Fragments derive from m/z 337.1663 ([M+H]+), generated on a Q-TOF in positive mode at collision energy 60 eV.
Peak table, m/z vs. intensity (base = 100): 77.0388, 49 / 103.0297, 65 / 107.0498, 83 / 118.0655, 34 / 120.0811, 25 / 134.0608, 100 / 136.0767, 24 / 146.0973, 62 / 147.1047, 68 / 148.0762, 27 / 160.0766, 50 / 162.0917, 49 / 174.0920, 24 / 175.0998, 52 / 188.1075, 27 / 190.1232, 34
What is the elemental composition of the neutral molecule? C19H20N4O2. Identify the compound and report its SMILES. COc1cccc(N2CCCC(NC(=O)c3ccc(C#N)cn3)C2)c1. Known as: 5-cyano-N-[1-(3-methoxyphenyl)piperidin-3-yl]pyridine-2-carboxamide.
